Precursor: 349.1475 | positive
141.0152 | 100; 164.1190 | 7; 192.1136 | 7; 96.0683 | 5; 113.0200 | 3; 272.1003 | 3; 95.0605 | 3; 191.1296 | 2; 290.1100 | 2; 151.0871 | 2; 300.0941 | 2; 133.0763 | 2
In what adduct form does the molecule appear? [M+H]+. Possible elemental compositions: C17H18F2N4O2 (+1.3 ppm), C11H24Cl2F2N6 (-1.5 ppm), C19H24O4S (+2.0 ppm), C16H23ClF2N2O2 (-4.0 ppm), C12H16F4N8 (-9.1 ppm); 74 CHNOPSFCl formulas within 10 ppm. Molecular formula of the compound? C17H18F2N4O2. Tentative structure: CN1C(=O)CCC(NC(=O)c2c(F)cccc2F)C1c1ccnn1C. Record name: rac-2,6-difluoro-N-[(2R,3R)-1-methyl-2-(1-methyl-1H-pyrazol-5-yl)-6-oxopiperidin-3-yl]benzamide. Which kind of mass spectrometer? Bruker timsTOF Pro 2. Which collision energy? 40 eV. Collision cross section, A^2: 178.1.
